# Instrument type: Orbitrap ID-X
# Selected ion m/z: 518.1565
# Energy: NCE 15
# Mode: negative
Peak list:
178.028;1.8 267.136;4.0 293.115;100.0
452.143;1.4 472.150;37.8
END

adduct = [M+HCOO]-
formula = C22H19F4N7O
name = AD80
smiles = CC(C)n1nc(-c2ccc(NC(=O)Nc3cc(C(F)(F)F)ccc3F)cc2)c2c(N)ncnc21
